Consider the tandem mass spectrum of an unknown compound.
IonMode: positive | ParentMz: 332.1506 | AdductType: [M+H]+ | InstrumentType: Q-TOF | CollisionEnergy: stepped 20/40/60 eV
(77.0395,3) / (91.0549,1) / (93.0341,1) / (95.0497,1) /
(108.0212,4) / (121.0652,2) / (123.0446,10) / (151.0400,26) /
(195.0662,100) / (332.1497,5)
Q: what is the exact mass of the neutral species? 331.1420. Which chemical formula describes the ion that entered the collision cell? C18H22NO5+. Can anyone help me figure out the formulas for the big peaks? 195.0662 C10H11O4+; 151.0400 C8H7O3+; 123.0446 C7H7O2+. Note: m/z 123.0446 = C7H7O2+. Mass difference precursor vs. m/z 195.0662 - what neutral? C8H11NO. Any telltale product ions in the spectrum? 77.0395 = phenyl. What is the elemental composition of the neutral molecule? C18H21NO5. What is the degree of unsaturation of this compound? 9. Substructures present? amide; alcohol; methoxy; benzene ring; pyrrolidine; furan. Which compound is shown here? 2-{5-[2-(furan-2-yl)pyrrolidine-1-carbonyl]-2-methoxyphenoxy}ethan-1-ol. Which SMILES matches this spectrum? COc1ccc(C(=O)N2CCCC2c2ccco2)cc1OCCO.
